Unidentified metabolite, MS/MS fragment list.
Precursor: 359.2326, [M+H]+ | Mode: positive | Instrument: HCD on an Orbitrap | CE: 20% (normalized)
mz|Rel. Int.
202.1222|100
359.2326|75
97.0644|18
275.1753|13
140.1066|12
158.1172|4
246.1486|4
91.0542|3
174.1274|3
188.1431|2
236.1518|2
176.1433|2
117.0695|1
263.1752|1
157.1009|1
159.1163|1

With [M+H]+ as the ion type, we get M = 359.2326 - 1.0073 = 358.2253.
Formula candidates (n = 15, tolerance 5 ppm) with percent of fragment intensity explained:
C11H28F2N8O3 +0.2 ppm, 79%
C21H30N2O3 -0.9 ppm, 100%
C12H32FN6O3P -1.2 ppm, 75%
C14H27FN8O2 +3.4 ppm, 40%
In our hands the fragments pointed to C21H30N2O3: -0.9 ppm, RDBE 8.
Which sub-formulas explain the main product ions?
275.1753 C16H23N2O2+, loss of C5H8O
246.1486 C15H20NO2+, loss of C6H11NO
202.1222 C13H16NO+, loss of C8H15NO2
158.1172 C8H16NO2+, loss of C13H15NO
140.1066 C8H14NO+, loss of C13H17NO2
97.0644 C6H9O+, loss of C15H22N2O2
91.0542 C7H7+, loss of C14H24N2O3; benzyl/tropylium
Structure: C1CCOCC12CN(C(=O)N1CCC(Cc3ccccc3)CC1)CCO2 (C21H30N2O3).
WARNING: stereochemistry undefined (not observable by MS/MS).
